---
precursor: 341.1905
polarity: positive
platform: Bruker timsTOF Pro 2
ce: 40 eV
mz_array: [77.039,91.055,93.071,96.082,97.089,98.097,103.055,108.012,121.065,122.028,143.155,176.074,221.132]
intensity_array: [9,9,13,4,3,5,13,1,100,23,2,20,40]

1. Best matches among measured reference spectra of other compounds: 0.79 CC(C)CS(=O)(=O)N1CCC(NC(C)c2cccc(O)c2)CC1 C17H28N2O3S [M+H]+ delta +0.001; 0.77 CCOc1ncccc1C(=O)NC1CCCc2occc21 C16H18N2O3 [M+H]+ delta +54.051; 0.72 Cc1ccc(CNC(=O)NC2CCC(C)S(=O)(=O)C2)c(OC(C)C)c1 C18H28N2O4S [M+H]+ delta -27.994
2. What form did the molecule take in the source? [M+H]+
3. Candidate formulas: C12H23F3N6O2 (-0.7 ppm), C16H33ClO3S (-2.0 ppm), C17H28N2O3S (+3.4 ppm), C13H28N2O8 (-3.9 ppm); 39 CHNOPSFCl formulas within 10 ppm
4. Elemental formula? C17H28N2O3S
5. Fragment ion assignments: 176.074 C7H14NO2S+, 122.028 C3H8NO2S+, 121.065 C8H9O+
6. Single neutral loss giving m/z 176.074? C10H15NO
7. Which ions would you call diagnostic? 91.055 = benzyl/tropylium, 77.039 = phenyl
8. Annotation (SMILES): CCN(CC1CCCN(S(C)(=O)=O)C1)C(C)c1cccc(O)c1
9. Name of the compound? 3-(1-{ethyl[(1-methanesulfonylpiperidin-3-yl)methyl]amino}ethyl)phenol
